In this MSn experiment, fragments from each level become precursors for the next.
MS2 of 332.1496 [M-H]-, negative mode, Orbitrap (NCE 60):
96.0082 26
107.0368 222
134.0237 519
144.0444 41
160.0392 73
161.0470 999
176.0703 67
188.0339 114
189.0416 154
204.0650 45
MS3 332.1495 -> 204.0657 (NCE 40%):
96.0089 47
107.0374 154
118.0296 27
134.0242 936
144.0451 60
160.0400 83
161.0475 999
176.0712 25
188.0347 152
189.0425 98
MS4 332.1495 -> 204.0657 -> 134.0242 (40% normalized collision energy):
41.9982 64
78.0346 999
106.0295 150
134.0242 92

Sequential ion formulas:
C18H22NO5- -(C7H12O2)-> C11H10NO3- -(C4H6O)-> C7H4NO2-
1. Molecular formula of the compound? C18H23NO5
2. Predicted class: Benzenoids > Benzene and substituted derivatives > Anilides
3. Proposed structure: N(C(=O)C1CC(=O)OC12CCOC(C)(C)C2)c1ccc(OC)cc1
